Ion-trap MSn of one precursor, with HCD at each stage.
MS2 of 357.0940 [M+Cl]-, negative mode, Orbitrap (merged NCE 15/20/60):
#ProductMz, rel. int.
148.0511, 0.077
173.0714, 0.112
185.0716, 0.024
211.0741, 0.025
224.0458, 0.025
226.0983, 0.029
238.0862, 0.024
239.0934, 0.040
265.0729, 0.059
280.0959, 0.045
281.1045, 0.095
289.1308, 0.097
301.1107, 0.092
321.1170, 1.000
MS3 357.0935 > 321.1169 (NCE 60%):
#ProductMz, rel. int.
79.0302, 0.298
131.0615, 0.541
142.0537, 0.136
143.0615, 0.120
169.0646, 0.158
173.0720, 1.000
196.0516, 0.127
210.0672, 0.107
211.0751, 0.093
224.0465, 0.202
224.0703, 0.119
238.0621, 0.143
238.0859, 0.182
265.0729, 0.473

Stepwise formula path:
C15H16ClF2N4O2- -(ClH)-> C15H15F2N4O2-
1. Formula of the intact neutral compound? C15H16F2N4O2
2. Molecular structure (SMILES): CC(=O)Nc1cc(C(=O)Nc2cnn(C)c2C(F)F)ccc1C
